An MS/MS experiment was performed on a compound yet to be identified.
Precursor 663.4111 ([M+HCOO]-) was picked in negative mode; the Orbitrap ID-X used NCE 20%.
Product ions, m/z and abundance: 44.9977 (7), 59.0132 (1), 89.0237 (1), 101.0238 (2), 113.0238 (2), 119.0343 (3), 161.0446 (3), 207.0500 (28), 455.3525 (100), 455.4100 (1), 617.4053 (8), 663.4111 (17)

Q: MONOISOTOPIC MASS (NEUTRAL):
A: 618.4132
Q: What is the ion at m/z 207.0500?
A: C7H11O7-
Q: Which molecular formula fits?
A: C36H58O8
Q: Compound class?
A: Lipids and lipid-like molecules > Prenol lipids
Q: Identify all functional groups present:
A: ester; alcohol; glycoside
Q: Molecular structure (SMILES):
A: C(O)C1OC(OC(=O)C23CCC(C)(C)CC2C2=CCC4C5(C)CCC(O)C(C)(C)C5CCC4(C)C2(C)CC3)C(O)C(O)C1O
Q: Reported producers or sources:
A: Panax japonicus, Hemsleya macrosperma, Hemsleya graciliflora, among others
